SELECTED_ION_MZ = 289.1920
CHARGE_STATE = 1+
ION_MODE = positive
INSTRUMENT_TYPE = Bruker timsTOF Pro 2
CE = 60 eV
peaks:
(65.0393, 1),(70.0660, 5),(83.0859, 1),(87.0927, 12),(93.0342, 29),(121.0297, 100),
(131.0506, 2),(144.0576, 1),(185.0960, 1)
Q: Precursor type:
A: [M+H]+
Q: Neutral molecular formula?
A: C17H24N2O2
Q: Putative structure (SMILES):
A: NC1CCN(C(=O)c2ccccc2OC2CCCCC2)C1
